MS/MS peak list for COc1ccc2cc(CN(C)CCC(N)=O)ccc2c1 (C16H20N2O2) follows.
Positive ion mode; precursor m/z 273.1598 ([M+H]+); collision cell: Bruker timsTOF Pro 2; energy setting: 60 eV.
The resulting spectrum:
strong | 128.062
medium | 171.082 156.057 127.055 102.046
weak | 173.085 141.070 115.053 92.049
